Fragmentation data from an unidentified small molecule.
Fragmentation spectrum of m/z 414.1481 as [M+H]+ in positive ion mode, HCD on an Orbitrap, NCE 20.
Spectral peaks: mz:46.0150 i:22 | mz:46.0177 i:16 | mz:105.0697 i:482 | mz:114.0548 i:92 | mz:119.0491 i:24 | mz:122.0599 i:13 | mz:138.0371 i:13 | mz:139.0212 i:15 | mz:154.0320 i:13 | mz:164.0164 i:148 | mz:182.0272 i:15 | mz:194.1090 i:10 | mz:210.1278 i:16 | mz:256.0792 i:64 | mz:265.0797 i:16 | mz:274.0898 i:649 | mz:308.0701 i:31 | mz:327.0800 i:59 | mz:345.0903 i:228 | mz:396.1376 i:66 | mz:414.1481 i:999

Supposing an [M+H]+ ion, M works out to 414.1481 - 1.0073 = 413.1408 Da.
There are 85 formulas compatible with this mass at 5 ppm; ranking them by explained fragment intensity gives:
C21H23N3O4S -0.3 ppm, 98%
C12H25FN7O4PS -0.5 ppm, 98%
C16H24ClN7O2S +1.8 ppm, 96%
C13H19N9O7 +0.2 ppm, 95%
Candidate C21H23N3O4S preferred (-0.3 ppm, RDBE 12); candidates such as C12H25FN7O4PS achieve the same coverage only with more heteroatom kinds.
Consistent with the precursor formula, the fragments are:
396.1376 C21H22N3O3S+, loss of water (H2O)
274.0898 C15H16NO2S+, loss of C6H8N2O2
164.0164 C8H6NOS+, loss of C13H18N2O3
114.0548 C5H8NO2+, loss of C16H16N2O2S
105.0697 C8H9+, loss of C13H15N3O4S
Substructures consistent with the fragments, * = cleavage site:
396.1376 *CCN(CC*)C(=O)C1=NN(Cc2cccc(C)c2)c2cc(C)ccc2S1(=O)=O
274.0898 *N(Cc1cccc(C)c1)c1cc(C)ccc1S(*)(=O)=O
114.0548 *C(=O)N1CCOCC1
105.0697 *Cc1cccc(C)c1
Record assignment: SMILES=Cc1cccc(CN2N=C(C(=O)N3CCOCC3)S(=O)(=O)c3ccc(C)cc32)c1; formula=C21H23N3O4S
